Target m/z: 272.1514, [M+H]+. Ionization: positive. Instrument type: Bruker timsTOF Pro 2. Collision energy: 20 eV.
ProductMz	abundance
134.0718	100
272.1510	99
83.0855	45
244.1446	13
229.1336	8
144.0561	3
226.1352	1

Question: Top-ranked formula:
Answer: C14H17N5O
Question: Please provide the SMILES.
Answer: O=C(Nc1cccc(-n2cnnn2)c1)C1CCCCC1
